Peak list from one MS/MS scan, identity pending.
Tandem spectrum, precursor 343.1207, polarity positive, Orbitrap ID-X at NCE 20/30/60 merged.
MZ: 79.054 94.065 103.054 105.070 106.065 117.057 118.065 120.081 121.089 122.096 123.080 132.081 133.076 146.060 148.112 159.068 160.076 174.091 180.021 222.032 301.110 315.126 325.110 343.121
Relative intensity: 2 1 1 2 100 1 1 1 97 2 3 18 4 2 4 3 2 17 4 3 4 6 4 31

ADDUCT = [M+H]+
FORMULA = C19H19ClN2O2
SMILES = CCc1ccc(NC2CC(=O)N(c3ccc(Cl)cc3C)C2=O)cc1
